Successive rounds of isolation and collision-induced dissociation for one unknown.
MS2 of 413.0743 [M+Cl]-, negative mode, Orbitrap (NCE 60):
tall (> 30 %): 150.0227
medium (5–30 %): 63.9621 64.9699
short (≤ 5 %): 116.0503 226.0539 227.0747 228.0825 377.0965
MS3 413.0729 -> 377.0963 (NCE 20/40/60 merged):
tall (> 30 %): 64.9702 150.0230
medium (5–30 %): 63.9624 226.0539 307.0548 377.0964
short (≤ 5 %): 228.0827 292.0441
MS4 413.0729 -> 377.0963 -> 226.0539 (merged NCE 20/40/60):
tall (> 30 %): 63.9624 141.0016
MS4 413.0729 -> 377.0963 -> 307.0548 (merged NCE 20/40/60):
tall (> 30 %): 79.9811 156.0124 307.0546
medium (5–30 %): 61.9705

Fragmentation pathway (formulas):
C18H19ClFN2O4S- -(ClH)-> C18H18FN2O4S- -(C8H6FNO)-> C10H12NO3S-
C18H19ClFN2O4S- -(ClH)-> C18H18FN2O4S- -(CH7FO2)-> C17H11N2O2S-
Formula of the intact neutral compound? C18H19FN2O4S
Annotated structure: Cc1cc(NC(=O)c2cccc(S(=O)(=O)NC3CCOC3)c2)ccc1F
